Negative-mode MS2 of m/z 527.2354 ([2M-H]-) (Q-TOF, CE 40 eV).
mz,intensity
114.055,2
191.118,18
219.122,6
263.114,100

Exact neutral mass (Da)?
264.1222
Formula:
C12H16N4O3
What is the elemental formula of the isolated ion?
C24H31N8O6-
Ring/double-bond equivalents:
7
Which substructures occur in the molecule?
carboxylic acid; amide; pyrrolidine
Please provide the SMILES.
O=C(O)C1CCCN1C(=O)Cn1cc(C2CC2)nn1
